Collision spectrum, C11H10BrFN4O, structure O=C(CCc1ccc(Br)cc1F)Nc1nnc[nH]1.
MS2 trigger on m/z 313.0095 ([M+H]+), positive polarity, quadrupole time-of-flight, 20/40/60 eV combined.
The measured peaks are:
tall: 85.0520 [C2H5N4+]	313.0098 [C11H11BrFN4O+]	186.9558 [C7H5BrF+]
medium: 294.9996 [C11H9BrFN4+]	122.0536 [C8H7F+]	200.9716 [C8H7BrF+]	108.0380 [C7H5F+]
short: 210.9557 [C9H5BrF+]	107.0300 [C7H4F+]
